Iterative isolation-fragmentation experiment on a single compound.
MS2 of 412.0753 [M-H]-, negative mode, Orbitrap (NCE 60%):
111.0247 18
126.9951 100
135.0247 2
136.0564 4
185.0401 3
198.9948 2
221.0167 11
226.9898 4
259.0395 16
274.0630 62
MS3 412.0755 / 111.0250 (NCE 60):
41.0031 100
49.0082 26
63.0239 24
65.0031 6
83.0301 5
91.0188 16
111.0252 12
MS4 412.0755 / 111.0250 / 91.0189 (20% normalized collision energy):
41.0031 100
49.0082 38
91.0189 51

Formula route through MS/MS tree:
C22H16ClFNO4-, minus C16H12ClNO3 gives C6H4FO-, minus FH gives C6H3O-
1. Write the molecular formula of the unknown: C22H17ClFNO4
2. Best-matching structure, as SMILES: CC(NC(=O)c1cc(Cl)ccc1Oc1ccc(F)cc1)c1ccc(C(=O)O)cc1
